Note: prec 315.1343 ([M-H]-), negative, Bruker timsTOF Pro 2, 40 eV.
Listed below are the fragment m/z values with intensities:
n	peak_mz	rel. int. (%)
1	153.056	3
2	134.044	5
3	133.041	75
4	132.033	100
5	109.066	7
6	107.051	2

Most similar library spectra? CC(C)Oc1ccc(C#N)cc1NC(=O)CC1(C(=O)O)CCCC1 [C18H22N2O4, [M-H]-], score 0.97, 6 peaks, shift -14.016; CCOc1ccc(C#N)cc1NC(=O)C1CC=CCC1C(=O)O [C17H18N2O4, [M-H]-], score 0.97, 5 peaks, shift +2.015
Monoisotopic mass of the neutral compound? 316.1423
Formulas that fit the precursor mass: C17H20N2O4 (-2.3 ppm), C7H22Cl2N10 (+3.1 ppm), C14H21FN2O5 (-5.9 ppm), C13H27F2O2PS (-6.9 ppm), C12H26ClFN2O2S (+8.9 ppm); 44 CHNOPSFCl formulas within 10 ppm
Top-ranked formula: C17H20N2O4
What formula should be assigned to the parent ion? C17H19N2O4-
Loss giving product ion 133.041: C10H14O3
SMILES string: CCOc1ccc(C#N)cc1NC(=O)CC1(C(=O)O)CCCC1
What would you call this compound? 1-{[(5-cyano-2-ethoxyphenyl)carbamoyl]methyl}cyclopentane-1-carboxylic acid
